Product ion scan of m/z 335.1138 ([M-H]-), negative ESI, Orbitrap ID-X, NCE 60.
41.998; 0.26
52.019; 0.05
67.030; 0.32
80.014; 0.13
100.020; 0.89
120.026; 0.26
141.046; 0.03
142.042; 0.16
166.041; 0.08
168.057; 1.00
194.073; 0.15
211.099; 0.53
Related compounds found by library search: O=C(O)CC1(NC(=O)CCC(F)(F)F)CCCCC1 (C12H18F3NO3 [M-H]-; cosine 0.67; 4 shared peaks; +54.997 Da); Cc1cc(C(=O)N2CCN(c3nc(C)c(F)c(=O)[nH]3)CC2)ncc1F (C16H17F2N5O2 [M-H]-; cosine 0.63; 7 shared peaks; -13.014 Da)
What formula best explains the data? C13H16F4N4O2
Which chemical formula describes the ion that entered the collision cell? C13H15F4N4O2-
Main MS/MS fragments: 100.020 C4H3FNO-; 52.019 C3H2N-; 41.998 CNO-
Any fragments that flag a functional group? 41.998 = cyanate
Which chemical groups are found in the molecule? amide, piperazine, pyrimidine, trifluoromethyl, aryl fluoride
Exam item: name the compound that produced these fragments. 5-fluoro-6-methyl-2-[4-(4,4,4-trifluorobutanoyl)piperazin-1-yl]-3,4-dihydropyrimidin-4-one
Please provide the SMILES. Cc1nc(N2CCN(C(=O)CCC(F)(F)F)CC2)[nH]c(=O)c1F
